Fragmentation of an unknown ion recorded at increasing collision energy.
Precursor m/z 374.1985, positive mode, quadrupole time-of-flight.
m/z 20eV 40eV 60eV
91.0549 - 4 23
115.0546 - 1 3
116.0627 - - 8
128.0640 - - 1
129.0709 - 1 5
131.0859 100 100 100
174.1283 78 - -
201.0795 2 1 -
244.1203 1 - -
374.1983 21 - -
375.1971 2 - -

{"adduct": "[M+H]+", "fragments": "174.1283 C12H16N+; 131.0859 C10H11+; 91.0549 C7H7+", "formula": "C22H23N5O", "smiles": "CN(Cc1nnc2n(C)c(=O)c3ccccc3n12)C1CCCc2ccccc21"}
